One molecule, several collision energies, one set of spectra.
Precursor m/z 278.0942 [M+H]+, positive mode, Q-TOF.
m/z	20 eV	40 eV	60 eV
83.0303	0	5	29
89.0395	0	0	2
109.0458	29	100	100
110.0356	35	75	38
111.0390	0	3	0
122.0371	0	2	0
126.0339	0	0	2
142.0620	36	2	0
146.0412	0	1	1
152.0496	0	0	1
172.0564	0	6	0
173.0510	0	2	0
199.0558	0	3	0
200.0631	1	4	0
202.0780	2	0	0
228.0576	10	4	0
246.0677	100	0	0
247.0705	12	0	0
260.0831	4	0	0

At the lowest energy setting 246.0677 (C12H9FN3O2+) is the base peak; at the highest, 109.0458 (C7H6F+) is.
Q: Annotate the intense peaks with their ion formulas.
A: 246.0677 C12H9FN3O2+, 109.0458 C7H6F+
Q: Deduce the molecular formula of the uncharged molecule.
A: C13H12FN3O3
Q: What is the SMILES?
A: c1ccc(CC(=O)Nc2c[nH]nc2C(=O)OC)cc1F
